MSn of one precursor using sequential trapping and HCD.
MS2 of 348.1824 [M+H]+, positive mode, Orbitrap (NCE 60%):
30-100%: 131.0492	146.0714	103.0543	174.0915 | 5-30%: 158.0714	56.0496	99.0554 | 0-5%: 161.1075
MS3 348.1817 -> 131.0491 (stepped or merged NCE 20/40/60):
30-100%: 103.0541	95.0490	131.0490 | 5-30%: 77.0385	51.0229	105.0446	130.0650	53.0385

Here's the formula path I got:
C20H22N5O+ -(C11H15N5)-> C9H7O+
Q: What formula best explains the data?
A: C20H21N5O
Q: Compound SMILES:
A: n1cnn(-c2ccccc2)c1CN1CCNC(=O)CC1c1ccccc1
